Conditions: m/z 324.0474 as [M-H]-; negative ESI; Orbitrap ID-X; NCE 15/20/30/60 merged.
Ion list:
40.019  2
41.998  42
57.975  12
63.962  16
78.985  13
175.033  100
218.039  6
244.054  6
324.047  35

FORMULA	C13H15N3O3S2
SMILES	CS(=O)(=O)CCNC(=O)Nc1cc(-c2ccccc2)ns1
